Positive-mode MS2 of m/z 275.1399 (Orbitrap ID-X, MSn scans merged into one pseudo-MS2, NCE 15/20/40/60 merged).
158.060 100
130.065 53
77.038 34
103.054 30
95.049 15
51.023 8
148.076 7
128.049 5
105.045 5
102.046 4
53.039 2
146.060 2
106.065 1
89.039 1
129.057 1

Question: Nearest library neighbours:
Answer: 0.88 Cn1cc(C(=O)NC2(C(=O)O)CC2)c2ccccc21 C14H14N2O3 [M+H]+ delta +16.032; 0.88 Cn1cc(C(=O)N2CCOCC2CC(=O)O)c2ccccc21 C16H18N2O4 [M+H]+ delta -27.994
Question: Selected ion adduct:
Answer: [M+H]+
Question: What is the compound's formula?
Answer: C15H18N2O3
Question: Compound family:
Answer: Organic acids and derivatives > Carboxylic acids and derivatives
Question: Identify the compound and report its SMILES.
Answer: CC(C)C(NC(=O)c1ccc2ccn(C)c2c1)C(=O)O
